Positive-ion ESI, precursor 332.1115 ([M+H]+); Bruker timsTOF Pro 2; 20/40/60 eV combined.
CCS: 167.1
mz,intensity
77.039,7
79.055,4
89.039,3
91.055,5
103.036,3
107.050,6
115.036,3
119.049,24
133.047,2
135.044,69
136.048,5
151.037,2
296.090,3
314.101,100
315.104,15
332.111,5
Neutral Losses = H2O (water) to 314.101
Formula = C15H16F3NO4
Smiles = O=C(O)c1cccc(CNC(=O)C2(C(F)(F)F)CCOCC2)c1
